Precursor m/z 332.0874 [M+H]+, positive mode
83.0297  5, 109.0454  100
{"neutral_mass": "331.0791", "formula": "C16H14FN3O2S", "precursor_ion": "C16H15FN3O2S+", "diagnostic_ions": "109.0454 = fluorobenzyl", "smiles": "CS(=O)(=O)c1ccc2ncnc(NCc3ccc(F)cc3)c2c1", "instrument": "Bruker timsTOF Pro 2", "collision_energy": "40 eV", "ccs": "179.8"}
